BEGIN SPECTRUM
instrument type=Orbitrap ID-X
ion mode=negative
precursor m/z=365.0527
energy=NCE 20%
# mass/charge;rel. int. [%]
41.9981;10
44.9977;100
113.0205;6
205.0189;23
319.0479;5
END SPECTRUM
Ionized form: [M+HCOO]-. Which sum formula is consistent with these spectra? C14H10F2N4OS. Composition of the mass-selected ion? C15H11F2N4O3S-. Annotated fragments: 319.0479 C14H9F2N4OS-, 205.0189 C8H5N4OS-, 113.0205 C6H3F2-, 41.9981 CNO-. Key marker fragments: 41.9981 = cyanate. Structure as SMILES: O=C(NCc1cn(-c2ccsc2)nn1)c1c(F)cccc1F.
